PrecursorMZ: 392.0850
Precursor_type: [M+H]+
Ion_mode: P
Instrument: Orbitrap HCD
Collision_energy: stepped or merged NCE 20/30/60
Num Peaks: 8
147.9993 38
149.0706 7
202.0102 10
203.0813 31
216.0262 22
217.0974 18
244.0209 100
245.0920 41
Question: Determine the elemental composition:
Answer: C16H17N5O3S2
Question: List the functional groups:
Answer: amide; methoxy; thioether; benzene ring
Question: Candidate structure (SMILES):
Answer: COc1ccccc1-c1noc(CCCC(=O)Nc2nnc(SC)s2)n1
